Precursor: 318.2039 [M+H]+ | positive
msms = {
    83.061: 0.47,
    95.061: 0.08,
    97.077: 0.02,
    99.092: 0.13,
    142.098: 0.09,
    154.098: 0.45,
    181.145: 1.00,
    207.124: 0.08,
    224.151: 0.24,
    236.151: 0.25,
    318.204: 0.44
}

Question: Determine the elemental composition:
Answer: C15H23N7O
Question: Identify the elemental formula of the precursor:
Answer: C15H24N7O+
Question: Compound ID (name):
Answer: 4-methyl-3-(1-methyl-1H-imidazol-2-yl)-N-[(3-methyl-1H-pyrazol-4-yl)methyl]piperazine-1-carboxamide
Question: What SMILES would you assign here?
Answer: Cc1n[nH]cc1CNC(=O)N1CCN(C)C(c2nccn2C)C1
Question: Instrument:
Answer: Bruker timsTOF Pro 2
Question: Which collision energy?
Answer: 20 eV
Question: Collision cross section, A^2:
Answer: 173.4
